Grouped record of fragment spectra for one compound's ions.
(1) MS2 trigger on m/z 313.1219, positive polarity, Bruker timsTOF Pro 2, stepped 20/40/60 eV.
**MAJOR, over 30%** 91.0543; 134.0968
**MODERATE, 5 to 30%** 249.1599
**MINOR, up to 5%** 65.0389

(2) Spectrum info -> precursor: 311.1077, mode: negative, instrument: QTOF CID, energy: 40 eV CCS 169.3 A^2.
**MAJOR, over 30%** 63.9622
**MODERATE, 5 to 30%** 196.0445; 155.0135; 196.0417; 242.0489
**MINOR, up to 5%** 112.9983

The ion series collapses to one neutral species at 312.1146 from 313.1219 as [M+H]+; 312.1150 from 311.1077 as [M-H]-.
1. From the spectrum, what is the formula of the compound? C14H20N2O4S
2. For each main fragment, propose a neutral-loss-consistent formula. from the [M+H]+ precursor, 91.0543 C7H7+
3. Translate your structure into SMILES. CC(NS(=O)(=O)Cc1ccccc1)C(=O)N1CCOCC1
